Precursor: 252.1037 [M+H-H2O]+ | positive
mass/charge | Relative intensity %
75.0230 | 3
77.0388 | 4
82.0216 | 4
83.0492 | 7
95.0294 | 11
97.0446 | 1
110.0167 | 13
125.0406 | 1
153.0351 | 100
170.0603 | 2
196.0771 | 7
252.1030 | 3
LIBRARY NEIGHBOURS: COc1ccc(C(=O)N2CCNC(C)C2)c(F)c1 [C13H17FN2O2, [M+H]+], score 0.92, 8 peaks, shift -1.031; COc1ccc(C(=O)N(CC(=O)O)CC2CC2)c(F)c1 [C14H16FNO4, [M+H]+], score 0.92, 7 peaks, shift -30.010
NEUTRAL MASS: 269.1063
CANDIDATE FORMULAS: C13H16FNO4 (+2.4 ppm), C8H17ClFN5O2 (+5.6 ppm), C16H15NO3 (+6.7 ppm), C13H17ClFN3 (-9.3 ppm); 19 CHNOPSFCl formulas within 10 ppm
FORMULA: C13H16FNO4
FRAGMENTS: 196.0771 C10H11FNO2+; 153.0351 C8H6FO2+; 110.0167 C6H3FO+; 95.0294 C6H4F+; 83.0492 C5H7O+; 82.0216 C5H3F+; 77.0388 C6H5+
GROUPS: carboxylic acid, amide, methoxy, benzene ring, aryl fluoride
SMILES: COc1ccc(C(=O)NC(C)C(C)C(=O)O)c(F)c1
NAME: 3-[(2-fluoro-4-methoxyphenyl)formamido]-2-methylbutanoic acid
INSTRUMENT: Bruker timsTOF Pro 2
COLLISION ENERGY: stepped 20/40/60 eV
CCS: 150.6
